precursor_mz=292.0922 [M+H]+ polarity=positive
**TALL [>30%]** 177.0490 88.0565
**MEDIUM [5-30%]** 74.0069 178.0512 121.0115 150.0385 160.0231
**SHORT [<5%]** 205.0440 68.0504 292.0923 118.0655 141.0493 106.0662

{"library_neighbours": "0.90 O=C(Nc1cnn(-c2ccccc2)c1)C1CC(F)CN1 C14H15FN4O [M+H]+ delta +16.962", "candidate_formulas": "C8H14ClN7O3 (+0.9 ppm), C8H13F4N3O4 (+2.4 ppm), C14H14FN3OS (+2.6 ppm); 39 CHNOPSFCl formulas within 10 ppm", "formula": "C14H14FN3OS", "precursor_ion": "C14H15FN3OS+", "fragments": "88.0565 C4H7FN+", "smiles": "O=C(Nc1cnc(-c2ccccc2)s1)C1CC(F)CN1", "instrument": "Bruker timsTOF Pro 2", "collision_energy": "40 eV", "ccs": "168.1"}
